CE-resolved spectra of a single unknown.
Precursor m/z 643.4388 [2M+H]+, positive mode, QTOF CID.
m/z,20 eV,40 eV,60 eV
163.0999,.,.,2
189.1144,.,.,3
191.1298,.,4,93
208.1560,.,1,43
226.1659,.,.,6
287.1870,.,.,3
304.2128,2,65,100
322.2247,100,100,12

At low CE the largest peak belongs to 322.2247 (C16H28N5O2+); by high CE, 304.2128 (C16H26N5O+) is largest.
Major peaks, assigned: 322.2247 C16H28N5O2+; 304.2128 C16H26N5O+; 208.1560 C10H18N5+; 191.1298 C10H15N4+. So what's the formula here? C16H27N5O2. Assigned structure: CC1CC(C(=O)NCC2CC(c3nnc(N(C)C)[nH]3)CC2O)C1.
